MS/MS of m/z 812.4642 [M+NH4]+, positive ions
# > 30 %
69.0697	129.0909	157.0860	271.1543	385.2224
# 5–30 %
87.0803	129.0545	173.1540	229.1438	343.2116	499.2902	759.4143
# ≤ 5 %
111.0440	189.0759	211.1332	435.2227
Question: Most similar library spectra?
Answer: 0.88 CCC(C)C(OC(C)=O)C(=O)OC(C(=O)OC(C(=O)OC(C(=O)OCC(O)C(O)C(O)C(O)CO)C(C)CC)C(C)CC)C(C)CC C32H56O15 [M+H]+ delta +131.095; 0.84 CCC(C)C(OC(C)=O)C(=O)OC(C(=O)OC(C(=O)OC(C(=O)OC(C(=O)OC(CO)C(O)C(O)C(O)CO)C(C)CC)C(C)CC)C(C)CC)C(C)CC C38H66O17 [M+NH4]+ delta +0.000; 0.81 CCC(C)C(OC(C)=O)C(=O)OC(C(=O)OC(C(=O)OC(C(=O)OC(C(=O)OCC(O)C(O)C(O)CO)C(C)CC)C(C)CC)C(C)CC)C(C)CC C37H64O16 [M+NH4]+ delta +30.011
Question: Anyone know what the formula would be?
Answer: C38H66O17
Question: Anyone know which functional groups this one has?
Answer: ester; alcohol
Question: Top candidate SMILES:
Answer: CCC(C)C(OC(C)=O)C(=O)OC(C(=O)OC(C(=O)OC(C(=O)OC(C(=O)OCC(O)C(O)C(O)C(O)CO)C(C)CC)C(C)CC)C(C)CC)C(C)CC
Question: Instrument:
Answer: Orbitrap ID-X
Question: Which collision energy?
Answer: stepped or merged NCE 15/20/60
